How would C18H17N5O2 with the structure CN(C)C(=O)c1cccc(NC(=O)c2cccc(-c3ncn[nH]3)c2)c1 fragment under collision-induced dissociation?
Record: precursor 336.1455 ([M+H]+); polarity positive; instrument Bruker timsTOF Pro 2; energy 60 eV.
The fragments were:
+++, >30% | 144.056 [C8H6N3+], 172.051 [C9H6N3O+]
++, 5-30% | 90.035 [C6H4N+], 117.045 [C7H5N2+], 261.079 [C15H9N4O+]
+, <5% | 191.061, 219.056, 235.074
